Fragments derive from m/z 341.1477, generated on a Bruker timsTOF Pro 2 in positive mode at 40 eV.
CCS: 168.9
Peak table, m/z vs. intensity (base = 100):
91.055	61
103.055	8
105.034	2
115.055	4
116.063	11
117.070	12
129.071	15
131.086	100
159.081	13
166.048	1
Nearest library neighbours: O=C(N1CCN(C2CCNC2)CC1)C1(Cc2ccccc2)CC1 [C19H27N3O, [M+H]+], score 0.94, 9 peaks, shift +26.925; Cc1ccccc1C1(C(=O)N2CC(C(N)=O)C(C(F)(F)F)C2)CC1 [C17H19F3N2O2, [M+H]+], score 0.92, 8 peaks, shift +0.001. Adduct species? [M+H]+. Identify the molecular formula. C17H19F3N2O2. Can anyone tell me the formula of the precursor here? C17H20F3N2O2+. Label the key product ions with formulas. 117.070 C9H9+. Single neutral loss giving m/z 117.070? C8H11F3N2O2. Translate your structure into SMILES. NC(=O)C1CN(C(=O)C2(Cc3ccccc3)CC2)CC1C(F)(F)F. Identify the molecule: (3S,4S)-1-(1-benzylcyclopropanecarbonyl)-4-(trifluoromethyl)pyrrolidine-3-carboxamide.
